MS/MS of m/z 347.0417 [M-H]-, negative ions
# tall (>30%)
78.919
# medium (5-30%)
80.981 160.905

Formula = C13H21BrN2O2S
Fragments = 160.905 C4H2BrS-; 80.981 C4HS-; 78.919 Br-
Rdbe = 4
Smiles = CC(C)(O)CN(C(=O)NCc1ccc(Br)s1)C(C)C
Name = 1-[(5-bromothiophen-2-yl)methyl]-3-(2-hydroxy-2-methylpropyl)-3-(propan-2-yl)urea
Instrument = Bruker timsTOF Pro 2
Collision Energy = 60 eV
Ccs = 175.0
